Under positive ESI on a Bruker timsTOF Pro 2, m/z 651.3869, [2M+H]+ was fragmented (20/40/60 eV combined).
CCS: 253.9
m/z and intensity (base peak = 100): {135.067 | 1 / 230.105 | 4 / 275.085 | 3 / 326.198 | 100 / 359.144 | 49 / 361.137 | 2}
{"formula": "C18H23N5O", "name": "2,2-dicyclopropyl-1-[3-({imidazo[1,2-b]pyridazin-6-yl}amino)pyrrolidin-1-yl]ethan-1-one", "smiles": "O=C(C(C1CC1)C1CC1)N1CCC(Nc2ccc3nccn3n2)C1"}
